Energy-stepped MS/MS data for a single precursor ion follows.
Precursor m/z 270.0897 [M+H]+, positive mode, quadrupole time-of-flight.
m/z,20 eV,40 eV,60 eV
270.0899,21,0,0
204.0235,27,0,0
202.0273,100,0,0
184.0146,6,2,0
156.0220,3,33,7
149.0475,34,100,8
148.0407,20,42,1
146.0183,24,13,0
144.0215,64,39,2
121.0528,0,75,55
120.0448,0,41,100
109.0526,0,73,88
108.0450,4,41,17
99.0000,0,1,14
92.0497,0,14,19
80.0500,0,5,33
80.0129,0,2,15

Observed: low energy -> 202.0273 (C8H9ClNO3+) base peak; high energy -> 120.0448 (C7H6NO+) base peak.
Q: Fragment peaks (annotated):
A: 202.0273 C8H9ClNO3+, 156.0220 C7H7ClNO+, 149.0475 C8H7NO2+, 148.0407 C8H6NO2+, 144.0215 C6H7ClNO+, 121.0528 C7H7NO+, 120.0448 C7H6NO+, 108.0450 C6H6NO+
Q: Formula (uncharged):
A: C13H16ClNO3
Q: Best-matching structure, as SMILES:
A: OCC(=O)Nc1ccc(OC2CCCC2)c(Cl)c1
